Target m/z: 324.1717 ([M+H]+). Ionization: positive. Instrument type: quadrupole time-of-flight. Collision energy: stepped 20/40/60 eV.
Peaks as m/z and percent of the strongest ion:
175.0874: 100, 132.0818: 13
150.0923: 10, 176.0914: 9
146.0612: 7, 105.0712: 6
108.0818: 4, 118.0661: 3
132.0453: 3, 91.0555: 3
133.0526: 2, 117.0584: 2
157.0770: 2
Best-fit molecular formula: C19H21N3O2. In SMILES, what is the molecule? Cc1ccccc1NC(=O)CC(C)Nc1ccc2c(c1)C(=O)NC2.
